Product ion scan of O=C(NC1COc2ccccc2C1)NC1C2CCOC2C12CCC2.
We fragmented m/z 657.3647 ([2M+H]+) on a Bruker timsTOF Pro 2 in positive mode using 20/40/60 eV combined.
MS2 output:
mzs <- c(105.070, 107.087, 133.065, 150.091, 154.122, 329.187)
intensities <- c(3, 4, 42, 55, 6, 100)
ann <- c("C8H9+", "C8H11+", "C9H9O+", "C9H12NO+", NA, NA)
CCS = 261.5
